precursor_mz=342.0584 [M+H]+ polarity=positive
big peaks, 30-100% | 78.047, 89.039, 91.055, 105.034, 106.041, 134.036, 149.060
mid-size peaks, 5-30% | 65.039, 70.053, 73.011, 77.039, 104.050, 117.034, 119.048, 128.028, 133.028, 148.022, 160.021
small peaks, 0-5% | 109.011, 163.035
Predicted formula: C13H15N3O4S2
What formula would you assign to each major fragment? 105.034 C7H5O+; 91.055 C7H7+; 89.039 C7H5+
What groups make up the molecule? ester; methoxy; sulfonamide; benzene ring
SMILES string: CCc1nnc(NS(=O)(=O)c2ccc(C)c(C(=O)OC)c2)s1
Instrument: Bruker timsTOF Pro 2
Energy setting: 60 eV
CCS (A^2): 244.9
